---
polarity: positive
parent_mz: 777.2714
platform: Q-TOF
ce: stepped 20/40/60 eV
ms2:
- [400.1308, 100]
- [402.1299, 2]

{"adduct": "[2M+Na]+", "formula": "C18H23N3O4S"}
